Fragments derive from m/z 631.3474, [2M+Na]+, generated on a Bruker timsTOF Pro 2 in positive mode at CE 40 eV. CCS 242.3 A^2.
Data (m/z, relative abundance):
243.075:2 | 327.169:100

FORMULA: C17H24N2O3
SMILES: CC1(C)CN(C(=O)C2CC(=O)N(Cc3ccco3)C2)C1(C)C
